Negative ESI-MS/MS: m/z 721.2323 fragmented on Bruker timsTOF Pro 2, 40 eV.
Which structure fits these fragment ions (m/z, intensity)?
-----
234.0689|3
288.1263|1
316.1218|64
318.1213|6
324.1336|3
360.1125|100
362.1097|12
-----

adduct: [2M-H]-
formula: C18H20ClN3O3
fragments: 360.1125 C18H19ClN3O3-, 316.1218 C17H19ClN3O-, 234.0689 C13H13ClNO-
smiles: Cn1nc(C(=O)O)cc1C(=O)N1CCCCCC1c1ccc(Cl)cc1
